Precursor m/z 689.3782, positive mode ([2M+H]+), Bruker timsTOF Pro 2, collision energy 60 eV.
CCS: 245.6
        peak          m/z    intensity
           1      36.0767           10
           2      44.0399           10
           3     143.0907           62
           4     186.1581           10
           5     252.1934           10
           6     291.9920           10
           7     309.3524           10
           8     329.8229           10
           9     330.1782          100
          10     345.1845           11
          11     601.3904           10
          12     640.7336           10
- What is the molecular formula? C18H24N4O3
- What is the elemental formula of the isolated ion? C36H49N8O6+
- Total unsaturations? 9
- SMILES: CC(C)C1OCCCC1C(=O)N(C)Cc1nc(-c2cccnc2)no1
